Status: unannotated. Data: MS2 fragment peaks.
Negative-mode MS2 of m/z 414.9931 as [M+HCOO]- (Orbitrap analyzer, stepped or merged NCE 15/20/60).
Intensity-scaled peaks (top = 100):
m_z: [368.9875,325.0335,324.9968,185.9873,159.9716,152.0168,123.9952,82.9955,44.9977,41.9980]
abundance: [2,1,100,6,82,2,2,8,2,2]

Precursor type [M+HCOO]-; M(neutral) = 414.9931 - 44.9982 = 369.9949 Da.
Mass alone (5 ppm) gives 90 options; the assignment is C15H12Cl2N2O3S, error +0.9 ppm, RDBE 10.
Annotated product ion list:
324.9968 C14H11Cl2N2OS-, loss of C2H2O4
82.9955 C4H3S-, loss of C12H10Cl2N2O5
Bond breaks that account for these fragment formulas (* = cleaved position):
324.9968 *C(CNC(=O)c1cccs1)CN(*)c1ccc(Cl)c(Cl)c1
82.9955 *c1cccs1
Match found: C15H12Cl2N2O3S / O=C(NCC1CN(c2ccc(Cl)c(Cl)c2)C(=O)O1)c1cccs1
